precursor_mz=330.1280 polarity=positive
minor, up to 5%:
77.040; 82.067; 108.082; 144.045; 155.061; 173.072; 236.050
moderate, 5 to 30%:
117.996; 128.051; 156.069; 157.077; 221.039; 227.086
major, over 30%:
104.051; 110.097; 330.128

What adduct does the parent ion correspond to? [M+H]+
Candidate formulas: C12H14F3N7O (-1.4 ppm), C17H19N3O2S (+2.8 ppm), C16H21ClFNO3 (+4.0 ppm), C8H18F2N7O3P (+9.2 ppm), C11H24NO8P (-9.8 ppm); 53 CHNOPSFCl formulas within 10 ppm
Candidate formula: C17H19N3O2S
Identify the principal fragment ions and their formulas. 221.039 C10H9N2O2S+; 157.077 C10H9N2+; 110.097 C7H12N+
Contained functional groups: sulfonamide, benzene ring, piperidine, pyrimidine
Annotated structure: O=S(=O)(c1cnc(-c2ccccc2)nc1)N1CCCC2(CC2)C1
Instrument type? Bruker timsTOF Pro 2
Which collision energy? 20/40/60 eV combined
CCS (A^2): 181.3
